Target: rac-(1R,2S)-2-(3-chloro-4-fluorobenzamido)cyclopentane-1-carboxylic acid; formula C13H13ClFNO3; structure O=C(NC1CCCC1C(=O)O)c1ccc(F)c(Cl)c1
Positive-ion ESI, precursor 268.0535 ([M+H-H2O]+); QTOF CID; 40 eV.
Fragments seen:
65.039 6 C5H5+
67.054 15 C5H7+
95.049 100 C6H7O+
128.990 12 C6H3ClF+
156.985 24 C7H3ClFO+
